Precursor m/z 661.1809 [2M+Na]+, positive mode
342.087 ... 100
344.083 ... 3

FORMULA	C13H16F3N3OS
PRECURSOR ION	C26H32F6N6NaO2S2+
INSTRUMENT	Bruker timsTOF Pro 2
COLLISION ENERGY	stepped 20/40/60 eV
CCS	230.6
